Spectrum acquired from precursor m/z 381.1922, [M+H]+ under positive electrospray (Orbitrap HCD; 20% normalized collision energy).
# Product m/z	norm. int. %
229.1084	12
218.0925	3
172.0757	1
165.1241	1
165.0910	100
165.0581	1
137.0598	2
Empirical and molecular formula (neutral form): C21H24N4O3. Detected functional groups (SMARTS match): amide; methoxy; benzene ring. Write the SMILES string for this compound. CCOc1cc(CNC(=O)c2cn(-c3ccc(C)c(C)c3)nn2)ccc1OC.
